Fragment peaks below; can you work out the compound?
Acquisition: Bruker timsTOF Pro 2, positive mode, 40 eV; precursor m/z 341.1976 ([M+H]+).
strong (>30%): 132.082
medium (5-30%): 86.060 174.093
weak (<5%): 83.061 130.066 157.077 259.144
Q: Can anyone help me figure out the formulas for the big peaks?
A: 174.093 C11H12NO+; 132.082 C9H10N+; 86.060 C4H8NO+
Q: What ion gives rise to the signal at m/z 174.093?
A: C11H12NO+
Q: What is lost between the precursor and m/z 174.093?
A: C8H13N3O
Q: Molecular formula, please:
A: C19H24N4O2
Q: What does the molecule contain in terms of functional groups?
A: amide; benzene ring; imidazole
Q: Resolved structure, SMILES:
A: CC(=O)N1Cc2ccccc2CC1C(=O)NCCCn1ccnc1C
